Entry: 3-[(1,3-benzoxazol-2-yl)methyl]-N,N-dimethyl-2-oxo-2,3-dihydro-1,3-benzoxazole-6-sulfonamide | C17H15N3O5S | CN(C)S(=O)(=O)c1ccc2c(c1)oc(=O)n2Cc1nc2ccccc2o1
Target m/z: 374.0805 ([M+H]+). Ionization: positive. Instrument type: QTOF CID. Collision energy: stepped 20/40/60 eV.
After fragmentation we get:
| m/z | rel. int. | ion |
|---|---|---|
| 77.0395 | 6 | C6H5+ |
| 102.0346 | 3 | C7H4N+ |
| 104.0504 | 15 | C7H6N+ |
| 132.0453 | 77 | C8H6NO+ |
| 184.0433 | 3 |  |
| 211.0543 | 7 |  |
| 255.0447 | 7 | C10H11N2O4S+ |
| 265.0618 | 4 | C15H9N2O3+ |
| 329.0232 | 8 | C15H9N2O5S+ |
| 374.0811 | 100 | C17H16N3O5S+ |
CCS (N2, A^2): 190.6
